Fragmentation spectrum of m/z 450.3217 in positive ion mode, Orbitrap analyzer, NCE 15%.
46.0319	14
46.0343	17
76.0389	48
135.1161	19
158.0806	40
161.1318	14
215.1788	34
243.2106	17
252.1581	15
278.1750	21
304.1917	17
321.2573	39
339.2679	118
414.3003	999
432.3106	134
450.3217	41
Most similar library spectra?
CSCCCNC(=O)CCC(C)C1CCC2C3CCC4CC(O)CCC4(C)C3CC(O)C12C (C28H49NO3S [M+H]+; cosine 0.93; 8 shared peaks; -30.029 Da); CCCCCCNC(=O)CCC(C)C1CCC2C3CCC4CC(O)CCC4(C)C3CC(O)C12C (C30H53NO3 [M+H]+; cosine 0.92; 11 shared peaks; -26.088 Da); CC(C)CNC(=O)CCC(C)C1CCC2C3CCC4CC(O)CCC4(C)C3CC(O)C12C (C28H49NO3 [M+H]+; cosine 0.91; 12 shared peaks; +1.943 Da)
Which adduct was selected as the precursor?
[M+H]+
Neutral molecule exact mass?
449.3141
Anyone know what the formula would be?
C26H43NO5
Ion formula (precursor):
C26H44NO5+
Which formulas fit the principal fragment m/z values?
432.3106 C26H42NO4+, 414.3003 C26H40NO3+, 339.2679 C24H35O+, 321.2573 C24H33+, 215.1788 C16H23+, 158.0806 C7H12NO3+, 76.0389 C2H6NO2+
Compound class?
Steroids and steroid derivatives / Bile acids, alcohols and derivatives
Can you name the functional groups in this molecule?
carboxylic acid; amide; alcohol; steroid-type tetracycle
Name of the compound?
Glycodeoxycholic acid
Deduced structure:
C1CC(C(C)CCC(=O)NCC(=O)O)C2(C)C(O)CC3C(CCC4CC(O)CCC43C)C12
